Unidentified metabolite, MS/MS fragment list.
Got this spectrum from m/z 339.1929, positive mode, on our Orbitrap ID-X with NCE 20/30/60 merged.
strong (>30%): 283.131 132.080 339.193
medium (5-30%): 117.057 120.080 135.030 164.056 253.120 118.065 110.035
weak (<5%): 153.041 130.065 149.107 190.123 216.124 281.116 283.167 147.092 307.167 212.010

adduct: [M+H]+
neutral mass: 338.1855
neutral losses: C4H8 (butene) to 283.131
formula: C18H22N6O
groups: aniline nitrogen, pyridine, pyrrolidine, pyrazole, pyrimidine
smiles: CC(C)(C)n1ncc2c(=O)[nH]c(N3CCC(c4ccccn4)C3)nc21
